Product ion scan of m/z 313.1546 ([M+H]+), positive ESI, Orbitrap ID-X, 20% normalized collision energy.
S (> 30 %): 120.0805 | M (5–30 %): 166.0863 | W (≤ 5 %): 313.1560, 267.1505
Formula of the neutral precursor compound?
C18H20N2O3
Top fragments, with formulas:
166.0863 C9H12NO2+, 120.0805 C8H10N+
What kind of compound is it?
Carboxylic acids and derivatives / Amino acids, peptides, and analogues
What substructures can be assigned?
carboxylic acid; amide; primary amine; benzene ring
Write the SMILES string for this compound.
NC(Cc1ccccc1)C(=O)NC(Cc1ccccc1)C(=O)O
Which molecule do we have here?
H-phe-phe-oh
